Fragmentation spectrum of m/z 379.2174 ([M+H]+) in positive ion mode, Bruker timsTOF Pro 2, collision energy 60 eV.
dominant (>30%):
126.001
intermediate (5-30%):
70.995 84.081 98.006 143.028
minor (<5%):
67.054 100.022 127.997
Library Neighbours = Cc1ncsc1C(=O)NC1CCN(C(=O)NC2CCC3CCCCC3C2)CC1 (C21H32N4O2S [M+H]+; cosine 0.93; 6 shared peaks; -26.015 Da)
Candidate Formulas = C13H29F3N4O5 (+3.0 ppm), C19H30N4O2S (+3.1 ppm), C21H31ClN2O2 (+7.2 ppm), C12H27FN10OS (+7.2 ppm); 48 CHNOPSFCl formulas within 10 ppm
Formula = C19H30N4O2S
Fragments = 126.001 C5H4NOS+, 98.006 C4H4NS+, 84.081 C5H10N+
Diagnostic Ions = 84.081 = tetrahydropyridinium (piperidine type)
Smiles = Cc1ncsc1C(=O)NC1CCN(C(=O)NC2CCCCCCC2)CC1
